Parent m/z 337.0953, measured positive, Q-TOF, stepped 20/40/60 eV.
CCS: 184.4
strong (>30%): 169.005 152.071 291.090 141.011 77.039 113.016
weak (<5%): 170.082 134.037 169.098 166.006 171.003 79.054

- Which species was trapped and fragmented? [M+H]+
- m/z 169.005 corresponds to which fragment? C8H6ClO2+
- Key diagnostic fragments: 77.039 = phenyl
- Neutral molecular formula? C16H17ClN2O4
- What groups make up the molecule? carboxylic acid; amide; benzene ring; aryl chloride
- What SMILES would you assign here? CC(C)(C)c1cc(C(=O)NC(C(=O)O)c2ccc(Cl)cc2)no1
